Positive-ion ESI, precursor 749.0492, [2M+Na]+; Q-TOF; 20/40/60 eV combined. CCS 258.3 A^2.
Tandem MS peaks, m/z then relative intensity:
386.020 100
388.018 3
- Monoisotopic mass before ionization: 363.0308
- Molecular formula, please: C15H13ClF3NO2S
- Degrees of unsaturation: 8
